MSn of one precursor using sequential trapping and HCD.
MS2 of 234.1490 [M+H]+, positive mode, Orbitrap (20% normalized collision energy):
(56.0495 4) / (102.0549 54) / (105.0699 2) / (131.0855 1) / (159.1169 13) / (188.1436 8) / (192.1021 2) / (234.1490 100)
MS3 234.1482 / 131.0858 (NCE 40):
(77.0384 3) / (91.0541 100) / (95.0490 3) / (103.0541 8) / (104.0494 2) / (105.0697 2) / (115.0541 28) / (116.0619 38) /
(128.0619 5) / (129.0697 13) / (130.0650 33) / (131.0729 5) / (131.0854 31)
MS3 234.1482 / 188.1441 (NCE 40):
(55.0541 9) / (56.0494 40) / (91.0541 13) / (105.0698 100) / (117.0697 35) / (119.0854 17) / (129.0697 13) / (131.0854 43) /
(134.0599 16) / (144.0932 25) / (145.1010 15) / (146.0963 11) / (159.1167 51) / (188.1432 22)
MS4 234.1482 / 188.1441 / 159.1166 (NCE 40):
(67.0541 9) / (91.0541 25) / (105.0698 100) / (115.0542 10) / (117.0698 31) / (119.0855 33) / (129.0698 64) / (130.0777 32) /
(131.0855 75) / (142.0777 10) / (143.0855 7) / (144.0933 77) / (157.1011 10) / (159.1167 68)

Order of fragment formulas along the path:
C14H20NO2+, minus C4H9NO2 gives C10H11+
C14H20NO2+, minus CH2O2 gives C13H18N+, minus CH3N gives C12H15+
1. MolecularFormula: C14H19NO2
2. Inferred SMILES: Cc1ccccc1C1CC(C)N(CC(=O)O)C1
